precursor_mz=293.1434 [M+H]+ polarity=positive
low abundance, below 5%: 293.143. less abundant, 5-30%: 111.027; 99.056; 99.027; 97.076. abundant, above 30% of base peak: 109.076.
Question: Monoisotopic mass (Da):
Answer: 292.1358
Question: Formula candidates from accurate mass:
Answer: C14H20N4OS (+1.2 ppm), C11H21FN4O2S (-2.7 ppm), C12H22FN2O3P (+3.1 ppm), C9H15F3N8 (-3.6 ppm), C16H21ClN2O (+6.4 ppm); 23 CHNOPSFCl formulas within 10 ppm
Question: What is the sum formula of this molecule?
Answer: C14H20N4OS
Question: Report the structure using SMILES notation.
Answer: Cc1csc(CNC(=O)N(C)Cc2cnn(C)c2C)c1
Question: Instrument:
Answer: Bruker timsTOF Pro 2
Question: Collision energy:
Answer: stepped 20/40/60 eV
Question: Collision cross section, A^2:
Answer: 172.9
